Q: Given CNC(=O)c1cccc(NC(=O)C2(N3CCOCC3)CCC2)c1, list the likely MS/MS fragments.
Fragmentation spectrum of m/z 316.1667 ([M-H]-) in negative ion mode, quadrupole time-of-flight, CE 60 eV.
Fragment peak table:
149.073 (100) <C8H9N2O->; 92.051 (94) <C6H6N->; 118.030 (58) <C7H4NO->; 118.066 (21) <C8H8N->; 175.087 (17) <C10H11N2O->; 132.081 (11) <C9H10N->; 175.051 (10) <C9H7N2O2->; 201.068 (9) <C11H9N2O2->; 144.079 (4); 116.050 (4) <C8H6N->; 130.066 (4); 144.044 (3); 125.071 (3) <C6H9N2O->; 146.060 (3); 144.085 (2); 94.028 (2) <C5H4NO->
Collision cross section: 186.0
